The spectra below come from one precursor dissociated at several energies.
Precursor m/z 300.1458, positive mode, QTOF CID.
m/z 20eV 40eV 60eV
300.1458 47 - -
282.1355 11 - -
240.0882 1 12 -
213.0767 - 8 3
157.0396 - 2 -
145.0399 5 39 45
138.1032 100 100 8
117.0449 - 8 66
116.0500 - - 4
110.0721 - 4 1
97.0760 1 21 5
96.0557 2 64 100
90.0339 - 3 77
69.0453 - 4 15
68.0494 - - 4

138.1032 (C7H12N3+) rules the low-energy spectrum, and 96.0557 (C4H6N3+) rules the high-energy one.
adduct: [M+H]+
formula: C15H17N5O2
smiles: c12[nH]ncc1cccc2C(=O)OCc1nnc(C)n1CCC
